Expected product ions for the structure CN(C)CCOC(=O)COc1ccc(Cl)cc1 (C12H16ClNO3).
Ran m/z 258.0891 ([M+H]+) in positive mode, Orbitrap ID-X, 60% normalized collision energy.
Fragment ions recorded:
42.010=19.1 = C2H2O+, 42.034=12.8 = C2H4N+, 44.050=43.9 = C2H6N+, 57.057=7.2 = C3H7N+, 58.065=16.1 = C3H8N+, 70.065=19.7 = C4H8N+, 72.081=89.7 = C4H10N+, 86.036=100.0 = C4H6O2+, 95.049=11.1 = C6H7O+, 113.016=8.3 = C6H6Cl+, 129.011=7.0 = C6H6ClO+, 141.011=20.3 = C7H6ClO+
